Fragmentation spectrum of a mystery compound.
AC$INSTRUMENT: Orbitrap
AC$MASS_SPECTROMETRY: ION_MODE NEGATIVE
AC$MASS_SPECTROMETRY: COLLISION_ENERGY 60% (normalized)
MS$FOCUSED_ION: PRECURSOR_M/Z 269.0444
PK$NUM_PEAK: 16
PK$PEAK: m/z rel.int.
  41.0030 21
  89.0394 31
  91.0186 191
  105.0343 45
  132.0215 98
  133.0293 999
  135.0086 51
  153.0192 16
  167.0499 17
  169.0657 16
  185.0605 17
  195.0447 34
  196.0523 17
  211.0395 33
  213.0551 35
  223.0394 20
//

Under [M-H]-, neutral M equals 269.0444 + 1.0073 = 270.0517 Da.
Neutral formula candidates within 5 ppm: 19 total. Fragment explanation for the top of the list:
C9H11N4O4P -0.4 ppm, 94%
C8H7FN6O4 +1.5 ppm, 94%
C13H12F2O2S -3.4 ppm, 97%
C15H10O5 -4.2 ppm, 100%
Best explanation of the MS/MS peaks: C15H10O5 (-4.2 ppm, RDBE 11).
Proposed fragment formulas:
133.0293 C8H5O2-, loss of C7H4O3
132.0215 C8H4O2-, loss of C7H5O3
91.0186 C6H3O-, loss of C9H6O4
Final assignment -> 7,3',4'-Trihydroxyflavone, C15H10O5, O=c1cc(-c2ccc(O)c(O)c2)oc2cc(O)ccc12
Name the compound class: Flavones
